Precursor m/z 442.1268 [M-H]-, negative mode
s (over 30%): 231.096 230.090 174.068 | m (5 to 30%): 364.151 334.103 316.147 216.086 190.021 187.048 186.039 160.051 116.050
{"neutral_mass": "443.1337", "candidate_formulas": "C22H25N3O3S2 (+0.8 ppm), C22H20ClF2N5O (+3.7 ppm), C13H24Cl2FN9O3 (-5.1 ppm), C12H27ClN9O3PS (-9.7 ppm); 233 CHNOPSFCl formulas within 10 ppm", "formula": "C22H25N3O3S2", "fragments": "334.103 C19H16N3OS-, 231.096 C13H15N2S-, 216.086 C13H14NS-", "groups": "amide, aniline nitrogen, sulfonamide, benzene ring, thiazole", "smiles": "c1ccc(C(=O)Nc2nc(-c3ccc(C(C)CC)cc3)cs2)c(N(C)S(C)(=O)=O)c1", "instrument": "Bruker timsTOF Pro 2", "collision_energy": "60 eV", "ccs": "214.9"}
